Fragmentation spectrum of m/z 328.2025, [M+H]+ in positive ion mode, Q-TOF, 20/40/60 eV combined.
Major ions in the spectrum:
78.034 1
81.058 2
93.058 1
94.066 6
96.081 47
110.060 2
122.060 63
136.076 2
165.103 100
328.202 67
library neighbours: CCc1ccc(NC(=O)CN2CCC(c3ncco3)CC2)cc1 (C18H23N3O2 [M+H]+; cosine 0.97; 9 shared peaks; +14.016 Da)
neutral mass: 327.1947
formula: C19H25N3O2
smiles: CC(C)c1ccccc1NC(=O)CN1CCC(c2ncco2)CC1
